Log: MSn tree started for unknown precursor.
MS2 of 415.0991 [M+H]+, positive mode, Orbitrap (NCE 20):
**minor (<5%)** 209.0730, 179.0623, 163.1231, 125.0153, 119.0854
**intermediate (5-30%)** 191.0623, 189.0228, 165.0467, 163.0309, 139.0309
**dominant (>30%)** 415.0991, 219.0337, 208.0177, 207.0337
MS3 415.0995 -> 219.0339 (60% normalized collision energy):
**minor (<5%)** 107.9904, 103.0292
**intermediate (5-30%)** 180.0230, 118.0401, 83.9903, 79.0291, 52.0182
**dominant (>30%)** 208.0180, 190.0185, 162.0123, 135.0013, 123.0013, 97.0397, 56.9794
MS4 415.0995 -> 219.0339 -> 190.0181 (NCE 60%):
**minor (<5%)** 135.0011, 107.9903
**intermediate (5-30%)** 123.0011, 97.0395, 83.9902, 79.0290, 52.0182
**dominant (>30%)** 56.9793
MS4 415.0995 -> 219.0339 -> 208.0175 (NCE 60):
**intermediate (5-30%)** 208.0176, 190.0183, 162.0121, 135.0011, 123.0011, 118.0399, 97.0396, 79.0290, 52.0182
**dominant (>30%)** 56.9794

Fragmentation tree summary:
C20H20ClN4O2S+ -(C11H13ClO)-> C9H7N4OS+ -(HN2)-> C9H6N2OS+
Elemental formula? C20H19ClN4O2S
Suggested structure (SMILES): O=C(NCC1(c2cccc(Cl)c2)CCOCC1)c1csc(-c2cnccn2)n1
